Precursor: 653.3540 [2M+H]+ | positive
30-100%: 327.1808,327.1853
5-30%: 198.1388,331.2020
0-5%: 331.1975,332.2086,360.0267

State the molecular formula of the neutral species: C18H22N4O2. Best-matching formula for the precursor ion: C36H45N8O4+. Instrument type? Bruker timsTOF Pro 2. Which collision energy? 20 eV.
